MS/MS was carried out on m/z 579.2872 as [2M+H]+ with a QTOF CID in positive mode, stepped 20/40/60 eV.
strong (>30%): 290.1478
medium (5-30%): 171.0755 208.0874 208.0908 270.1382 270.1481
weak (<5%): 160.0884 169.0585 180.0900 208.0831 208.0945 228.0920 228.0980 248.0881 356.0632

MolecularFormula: C13H18F3N3O
Molecule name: N-methyl-N-(propan-2-yl)-3-(trifluoromethyl)-4,5,6,7-tetrahydro-1H-indazole-5-carboxamide
Assigned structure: CC(C)N(C)C(=O)C1CCc2[nH]nc(C(F)(F)F)c2C1
